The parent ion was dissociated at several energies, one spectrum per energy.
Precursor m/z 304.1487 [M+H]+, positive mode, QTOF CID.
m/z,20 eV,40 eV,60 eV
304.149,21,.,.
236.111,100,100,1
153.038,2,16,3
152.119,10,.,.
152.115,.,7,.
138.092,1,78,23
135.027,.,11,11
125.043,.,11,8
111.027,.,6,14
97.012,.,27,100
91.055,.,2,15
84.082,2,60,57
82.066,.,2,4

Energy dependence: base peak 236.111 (C13H18NOS+) at low CE -> 97.012 (C5H5S+) at high CE.
FORMULA: C16H21N3OS
SMILES: O=C(CCCc1cccs1)N1CCCC1Cn1cccn1
